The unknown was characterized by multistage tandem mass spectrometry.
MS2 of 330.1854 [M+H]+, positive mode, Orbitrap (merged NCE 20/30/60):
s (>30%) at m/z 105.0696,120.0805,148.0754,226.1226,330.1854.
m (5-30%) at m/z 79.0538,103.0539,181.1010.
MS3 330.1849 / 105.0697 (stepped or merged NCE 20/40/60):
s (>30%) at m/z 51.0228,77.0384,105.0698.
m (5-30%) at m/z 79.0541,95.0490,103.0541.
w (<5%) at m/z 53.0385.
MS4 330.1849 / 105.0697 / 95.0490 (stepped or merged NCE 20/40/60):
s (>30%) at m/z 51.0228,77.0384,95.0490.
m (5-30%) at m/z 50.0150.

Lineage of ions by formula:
C23H24NO+, minus C15H15NO gives C8H9+
FORMULA	C23H23NO
SMILES	CC(NC(=O)C(C)(c1ccccc1)c1ccccc1)c1ccccc1
